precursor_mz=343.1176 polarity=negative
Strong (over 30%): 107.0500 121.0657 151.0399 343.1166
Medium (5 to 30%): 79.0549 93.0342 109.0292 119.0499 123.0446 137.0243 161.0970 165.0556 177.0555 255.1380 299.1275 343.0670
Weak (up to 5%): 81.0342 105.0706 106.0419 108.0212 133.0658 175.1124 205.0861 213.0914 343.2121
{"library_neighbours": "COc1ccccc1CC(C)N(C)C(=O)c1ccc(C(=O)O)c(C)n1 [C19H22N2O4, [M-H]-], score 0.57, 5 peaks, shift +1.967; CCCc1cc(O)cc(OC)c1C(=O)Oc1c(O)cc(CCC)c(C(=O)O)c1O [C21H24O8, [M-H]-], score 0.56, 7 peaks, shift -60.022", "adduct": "[M-H]-", "candidate_formulas": "C9H22Cl2N8O2 (+1.7 ppm), C14H27Cl2FN2S (-2.1 ppm), C12H25FN2O4S2 (+2.6 ppm), C19H20O6 (-3.2 ppm), C15H16N6O4 (+4.6 ppm); 37 CHNOPSFCl formulas within 5 ppm", "formula": "C19H20O6", "rdbe": "10", "smiles": "CC1CC2(O)OC(=O)C3=C2C(CCC3)C12CC(c1ccoc1)OC2=O", "instrument": "Orbitrap ID-X", "collision_energy": "stepped or merged NCE 20/30/60"}
